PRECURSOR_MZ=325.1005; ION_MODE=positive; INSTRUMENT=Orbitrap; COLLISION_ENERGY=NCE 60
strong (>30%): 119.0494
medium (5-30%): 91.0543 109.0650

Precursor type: [M+H]+
MolecularFormula: C18H16N2O2S
Which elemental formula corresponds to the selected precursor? C18H17N2O2S+
Neutral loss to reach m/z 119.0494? C10H10N2OS
Total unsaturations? 12
Structure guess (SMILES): c1cccc(OCc2csc(NC(=O)c3ccc(C)cc3)n2)c1
